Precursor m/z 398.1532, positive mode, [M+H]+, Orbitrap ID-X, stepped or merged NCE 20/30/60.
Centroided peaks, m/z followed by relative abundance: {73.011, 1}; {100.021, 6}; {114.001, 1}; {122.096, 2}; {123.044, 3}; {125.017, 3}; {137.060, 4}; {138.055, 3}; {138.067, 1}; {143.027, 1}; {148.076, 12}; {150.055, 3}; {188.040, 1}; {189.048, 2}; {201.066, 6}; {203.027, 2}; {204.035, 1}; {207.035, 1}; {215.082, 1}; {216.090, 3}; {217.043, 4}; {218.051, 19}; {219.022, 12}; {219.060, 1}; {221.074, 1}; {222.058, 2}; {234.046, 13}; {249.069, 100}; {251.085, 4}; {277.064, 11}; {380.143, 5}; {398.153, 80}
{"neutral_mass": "397.1460", "precursor_ion": "C21H24N3O3S+", "fragments": "249.069 C12H13N2O2S+, 234.046 C11H10N2O2S+, 219.022 C10H7N2O2S+, 218.051 C11H10N2OS+, 148.076 C9H10NO+", "formula": "C21H23N3O3S", "rdbe": "12", "groups": "amide, methoxy, aniline nitrogen, benzene ring, thiazole", "smiles": "COc1ccc(OC)c(Nc2nc(CC(=O)Nc3cccc(C)c3C)cs2)c1"}
